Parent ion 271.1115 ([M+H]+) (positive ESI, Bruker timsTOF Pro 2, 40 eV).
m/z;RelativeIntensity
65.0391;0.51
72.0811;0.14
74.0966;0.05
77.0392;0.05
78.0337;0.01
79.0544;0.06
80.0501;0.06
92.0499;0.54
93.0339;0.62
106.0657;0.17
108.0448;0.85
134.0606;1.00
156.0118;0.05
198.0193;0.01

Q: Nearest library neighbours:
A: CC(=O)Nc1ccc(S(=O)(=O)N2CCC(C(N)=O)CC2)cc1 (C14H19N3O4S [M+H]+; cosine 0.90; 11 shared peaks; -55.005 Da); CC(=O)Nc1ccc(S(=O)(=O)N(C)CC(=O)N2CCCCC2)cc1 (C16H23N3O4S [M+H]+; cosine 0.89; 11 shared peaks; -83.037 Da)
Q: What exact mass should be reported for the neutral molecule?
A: 270.1038
Q: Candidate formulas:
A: C12H18N2O3S (+1.5 ppm), C12H16ClFN4 (-2.0 ppm), C10H20FO5P (+3.6 ppm), C11H23ClO3S (-5.3 ppm); 28 CHNOPSFCl formulas within 10 ppm
Q: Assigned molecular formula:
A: C12H18N2O3S
Q: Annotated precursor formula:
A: C12H19N2O3S+
Q: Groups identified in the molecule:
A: amide; sulfonamide; benzene ring
Q: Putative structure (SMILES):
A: CCN(CC)S(=O)(=O)c1ccc(NC(C)=O)cc1
